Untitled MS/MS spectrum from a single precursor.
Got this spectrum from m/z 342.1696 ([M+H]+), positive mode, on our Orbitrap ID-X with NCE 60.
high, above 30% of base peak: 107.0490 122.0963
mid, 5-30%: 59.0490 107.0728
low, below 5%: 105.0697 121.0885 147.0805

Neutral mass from [M+H]+: 342.1696 - 1.0073 = 341.1623 Da.
Of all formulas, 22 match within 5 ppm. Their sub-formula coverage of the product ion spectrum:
C20H23NO4 -1.1 ppm, 100%
C15H24ClN5O2 +1.4 ppm, 100%
C14H24N5O3P +1.9 ppm, 100%
C13H23N7O2S -3.1 ppm, 100%
C13H20FN7O3 +3.4 ppm, 100%
Fragment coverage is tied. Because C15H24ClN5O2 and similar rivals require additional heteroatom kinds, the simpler C20H23NO4 is chosen (-1.1 ppm; RDBE 10).
Peak-by-peak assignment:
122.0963 C8H12N+, loss of C12H12O4
121.0885 C8H11N+, loss of C12H13O4
107.0728 C7H9N+, loss of C13H15O4
107.0490 C7H7O+, loss of C13H17NO3; hydroxybenzyl
59.0490 C3H7O+, loss of C17H17NO3
Q: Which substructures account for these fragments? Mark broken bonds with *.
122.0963 *Nc1cc(C)cc(C)c1
121.0885 *Nc1cc(C)cc(C)c1
107.0490 *Cc1ccc(O*)cc1
59.0490 *OC(*)(C)C
What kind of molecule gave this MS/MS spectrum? Benzene and substituted derivatives / Phenoxyacetic acid derivatives
On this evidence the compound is Efaproxiral (C20H23NO4), SMILES Cc1cc(C)cc(NC(=O)Cc2ccc(OC(C)(C)C(=O)O)cc2)c1.
